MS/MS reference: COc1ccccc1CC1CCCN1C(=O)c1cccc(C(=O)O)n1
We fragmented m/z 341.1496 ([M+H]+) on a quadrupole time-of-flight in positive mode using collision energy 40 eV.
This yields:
91.055 88
93.071 16
94.029 12
105.071 2
106.029 2
121.065 100
122.024 96
133.040 3
133.066 2
145.065 3
146.072 3
147.081 7
149.035 5
150.019 55
158.073 2
160.089 8
168.029 6
175.112 12
179.046 30
184.076 3
